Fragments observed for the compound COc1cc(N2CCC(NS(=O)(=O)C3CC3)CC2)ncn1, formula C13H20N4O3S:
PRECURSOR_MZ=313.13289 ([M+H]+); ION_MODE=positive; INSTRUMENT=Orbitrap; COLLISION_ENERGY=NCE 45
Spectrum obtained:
138.06615 (100, C6H8N3O+), 139.07392 (3, C6H9N3O+), 150.06619 (9, C7H8N3O+), 151.08661 (4, C8H11N2O+), 152.08178 (2, C7H10N3O+), 164.08186 (14, C8H10N3O+), 166.09754 (3, C8H12N3O+), 176.08195 (4, C9H10N3O+), 192.11318 (55, C10H14N3O+), 193.10851 (8, C9H13N4O+), 313.13315 (27, C13H21N4O3S+)
